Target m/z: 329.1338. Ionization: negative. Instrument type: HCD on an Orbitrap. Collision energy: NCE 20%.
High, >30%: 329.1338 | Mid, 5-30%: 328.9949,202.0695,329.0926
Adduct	[M-H]-
Neutral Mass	330.1402
Formula	C18H22N2O2S
Precursor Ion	C18H21N2O2S-
Smiles	Cc1c(Cc2ccccc2)sc(NC(=O)C(C)(C)C)c1C(N)=O
